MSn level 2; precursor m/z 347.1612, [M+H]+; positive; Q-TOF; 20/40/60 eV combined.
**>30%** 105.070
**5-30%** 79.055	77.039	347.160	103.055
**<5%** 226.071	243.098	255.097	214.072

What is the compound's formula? C18H22N2O5. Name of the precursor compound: 4-{1-[(4-methylphenyl)methyl]-5-oxopyrrolidine-3-carbonyl}morpholine-2-carboxylic acid. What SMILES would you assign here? Cc1ccc(CN2CC(C(=O)N3CCOC(C(=O)O)C3)CC2=O)cc1.
